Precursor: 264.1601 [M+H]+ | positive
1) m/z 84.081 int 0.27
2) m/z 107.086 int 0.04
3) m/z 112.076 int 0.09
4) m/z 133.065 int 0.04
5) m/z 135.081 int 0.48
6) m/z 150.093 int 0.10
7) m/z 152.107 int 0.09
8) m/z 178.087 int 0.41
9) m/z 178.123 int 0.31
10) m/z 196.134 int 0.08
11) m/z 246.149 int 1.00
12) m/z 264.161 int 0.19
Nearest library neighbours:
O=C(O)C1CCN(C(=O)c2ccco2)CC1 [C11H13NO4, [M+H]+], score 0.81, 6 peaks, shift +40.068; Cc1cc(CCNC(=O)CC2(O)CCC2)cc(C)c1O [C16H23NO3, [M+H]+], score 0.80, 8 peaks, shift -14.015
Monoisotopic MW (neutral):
263.1521
Candidate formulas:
C15H21NO3 (+2.6 ppm), C13H23F2NS (+3.4 ppm), C10H22ClN5O (+5.8 ppm), C9H22N5O2P (+6.5 ppm); 8 CHNOPSFCl formulas within 10 ppm
Write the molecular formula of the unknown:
C15H21NO3
Main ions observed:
246.149 C15H20NO2+, 178.123 C11H16NO+, 178.087 C10H12NO2+, 135.081 C9H11O+, 84.081 C5H10N+
What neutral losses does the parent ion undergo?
H2O (water) to 246.149
Sum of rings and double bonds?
6
Any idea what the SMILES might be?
O=C(CC1(O)CCC1)N1CCCCC1c1ccco1
Which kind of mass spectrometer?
Bruker timsTOF Pro 2
Collision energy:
20 eV
CCS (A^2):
158.5
